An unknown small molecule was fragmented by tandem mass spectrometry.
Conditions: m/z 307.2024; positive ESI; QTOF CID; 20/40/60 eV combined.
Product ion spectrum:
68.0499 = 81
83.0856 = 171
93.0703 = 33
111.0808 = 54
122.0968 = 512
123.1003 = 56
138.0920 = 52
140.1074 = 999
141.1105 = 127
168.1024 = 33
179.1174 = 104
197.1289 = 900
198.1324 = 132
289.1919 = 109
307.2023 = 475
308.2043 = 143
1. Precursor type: [M+H]+
2. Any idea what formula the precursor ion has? C17H27N2O3+
3. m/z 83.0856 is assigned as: C6H11+
4. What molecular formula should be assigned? C17H26N2O3
5. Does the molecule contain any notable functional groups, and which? amide; alcohol; pyrrolidine
6. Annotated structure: O=C(CC1CCCC1)NCC(=O)N1CC2CC3CC2C1C3O
